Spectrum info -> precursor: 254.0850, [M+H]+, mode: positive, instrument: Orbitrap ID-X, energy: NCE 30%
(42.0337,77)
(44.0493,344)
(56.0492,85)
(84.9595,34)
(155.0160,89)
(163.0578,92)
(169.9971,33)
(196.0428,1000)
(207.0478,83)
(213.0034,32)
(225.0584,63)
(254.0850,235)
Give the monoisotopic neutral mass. 253.0773
What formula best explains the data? C12H15NO3S
Main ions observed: 196.0428 C9H10NO2S+; 163.0578 C10H11S+; 44.0493 C2H6N+
Inferred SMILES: C1Cc2sc(C(=O)O)cc2C2(CCNCC2)O1
